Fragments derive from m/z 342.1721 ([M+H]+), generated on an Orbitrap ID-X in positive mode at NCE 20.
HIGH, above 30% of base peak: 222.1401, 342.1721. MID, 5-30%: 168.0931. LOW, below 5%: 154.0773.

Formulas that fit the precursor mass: C11H28N5O3PS (-0.7 ppm), C18H20FN5O (-1.1 ppm), C17H24FNO5 (+2.9 ppm), C15H26F3NO2S (+3.5 ppm); 19 CHNOPSFCl formulas within 5 ppm. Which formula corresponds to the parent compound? C18H20FN5O. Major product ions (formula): 222.1401 C12H17FN3+, 168.0931 C8H11FN3+. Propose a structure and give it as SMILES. CCc1ncnc(N2CCCC(COc3cc(C#N)ccn3)C2)c1F.
